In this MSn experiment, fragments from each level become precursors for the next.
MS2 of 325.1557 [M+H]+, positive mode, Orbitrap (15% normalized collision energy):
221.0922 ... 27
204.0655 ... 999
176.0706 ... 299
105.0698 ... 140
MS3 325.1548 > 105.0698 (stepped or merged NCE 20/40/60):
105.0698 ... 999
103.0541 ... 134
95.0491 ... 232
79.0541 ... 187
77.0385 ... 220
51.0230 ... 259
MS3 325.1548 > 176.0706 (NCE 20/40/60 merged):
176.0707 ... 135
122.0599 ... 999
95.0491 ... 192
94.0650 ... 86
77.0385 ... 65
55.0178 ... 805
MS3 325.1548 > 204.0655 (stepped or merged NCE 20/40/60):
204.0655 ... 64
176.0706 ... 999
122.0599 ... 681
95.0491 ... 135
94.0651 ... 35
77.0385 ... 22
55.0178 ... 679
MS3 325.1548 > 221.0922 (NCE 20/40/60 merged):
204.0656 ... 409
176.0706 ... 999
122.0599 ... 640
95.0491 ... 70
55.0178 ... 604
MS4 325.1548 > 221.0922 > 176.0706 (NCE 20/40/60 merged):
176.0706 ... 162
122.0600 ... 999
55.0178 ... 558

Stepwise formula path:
C19H21N2O3+ -(C11H12N2O3)-> C8H9+
C19H21N2O3+ -(C9H11NO)-> C10H10NO2+
C19H21N2O3+ -(C8H11N)-> C11H10NO3+
C19H21N2O3+ -(C8H8)-> C11H13N2O3+ -(CH3NO)-> C10H10NO2+
FORMULA: C19H20N2O3
SMILES: CC(NC(=O)CN1C(=O)CCOc2ccccc21)c1ccccc1
